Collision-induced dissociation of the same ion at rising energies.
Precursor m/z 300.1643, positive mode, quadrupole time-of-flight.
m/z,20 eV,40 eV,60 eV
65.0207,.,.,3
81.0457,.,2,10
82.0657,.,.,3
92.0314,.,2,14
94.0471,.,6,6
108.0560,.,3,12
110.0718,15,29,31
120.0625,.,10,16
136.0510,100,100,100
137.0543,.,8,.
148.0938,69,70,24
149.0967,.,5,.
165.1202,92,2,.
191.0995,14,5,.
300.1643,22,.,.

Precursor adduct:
[M+H]+
Major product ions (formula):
191.0995 C8H13F2N2O+; 165.1202 C7H15F2N2+; 148.0938 C7H12F2N+; 136.0510 C6H6N3O+; 120.0625 C5H8F2N+; 110.0718 C5H8N3+; 108.0560 C5H6N3+; 92.0314 C3H4F2N+
Formula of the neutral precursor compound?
C13H19F2N5O
Predicted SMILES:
FC(F)CN1CCCC1CNC(=O)Nc1ccnnc1C
